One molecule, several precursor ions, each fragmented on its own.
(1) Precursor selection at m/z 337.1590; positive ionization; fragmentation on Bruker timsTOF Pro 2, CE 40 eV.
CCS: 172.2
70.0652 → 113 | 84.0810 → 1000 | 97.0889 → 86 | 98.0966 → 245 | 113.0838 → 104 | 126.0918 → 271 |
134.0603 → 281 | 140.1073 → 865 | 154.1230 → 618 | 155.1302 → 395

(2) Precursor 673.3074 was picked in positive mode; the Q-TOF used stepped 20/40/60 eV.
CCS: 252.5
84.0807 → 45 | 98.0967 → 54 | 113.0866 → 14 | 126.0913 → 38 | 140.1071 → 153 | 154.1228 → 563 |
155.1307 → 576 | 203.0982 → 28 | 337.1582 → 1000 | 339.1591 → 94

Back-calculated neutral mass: 336.1517 from 337.1590 as [M+H]+, 336.1501 from 673.3074 as [2M+H]+.
Which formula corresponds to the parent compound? C17H24N2O3S
Main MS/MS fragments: from the [M+H]+ precursor, 155.1302 C9H17NO+; 154.1230 C9H16NO+; 140.1073 C8H14NO+; 134.0603 C8H8NO+; 84.0810 C5H10N+
Structure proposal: CC(C(=O)N1CCCCCC1)S(=O)Cc1cccc(C(N)=O)c1
